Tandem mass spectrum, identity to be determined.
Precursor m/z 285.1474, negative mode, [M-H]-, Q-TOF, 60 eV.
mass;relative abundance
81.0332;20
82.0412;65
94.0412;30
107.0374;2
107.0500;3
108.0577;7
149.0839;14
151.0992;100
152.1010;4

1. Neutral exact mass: 286.1542
2. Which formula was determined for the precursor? C14H17N6O-
3. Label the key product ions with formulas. 151.0992 C7H11N4-, 149.0839 C7H9N4-, 94.0412 C4H4N3-, 82.0412 C3H4N3-, 81.0332 C5H5O-
4. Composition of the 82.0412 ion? C3H4N3-
5. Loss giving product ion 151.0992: C7H6N2O
6. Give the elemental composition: C14H18N6O
7. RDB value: 9
8. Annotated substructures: amide; piperidine; pyrazole
9. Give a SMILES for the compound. O=C(c1c[nH]nc1C1CC1)N1CCCC(c2nnc[nH]2)C1
